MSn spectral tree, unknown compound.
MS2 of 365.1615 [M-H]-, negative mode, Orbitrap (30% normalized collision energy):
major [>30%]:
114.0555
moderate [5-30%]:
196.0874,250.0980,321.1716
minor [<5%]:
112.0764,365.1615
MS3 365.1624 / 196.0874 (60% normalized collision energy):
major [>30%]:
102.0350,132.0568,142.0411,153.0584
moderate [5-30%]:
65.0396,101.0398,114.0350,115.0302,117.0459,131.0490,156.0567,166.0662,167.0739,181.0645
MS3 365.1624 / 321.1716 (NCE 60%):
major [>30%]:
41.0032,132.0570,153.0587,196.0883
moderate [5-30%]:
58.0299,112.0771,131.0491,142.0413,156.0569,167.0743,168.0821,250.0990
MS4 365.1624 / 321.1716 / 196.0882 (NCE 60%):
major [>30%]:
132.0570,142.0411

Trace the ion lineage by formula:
C20H21N4O3-, minus C8H11NO3 gives C12H10N3-
C20H21N4O3-, minus CO2 gives C19H21N4O-, minus C7H11NO gives C12H10N3-
Question: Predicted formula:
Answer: C20H22N4O3
Question: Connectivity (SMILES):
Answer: Cc1nc2c3ccccc3nn2c(C)c1CCC(=O)N1CCCC1C(=O)O
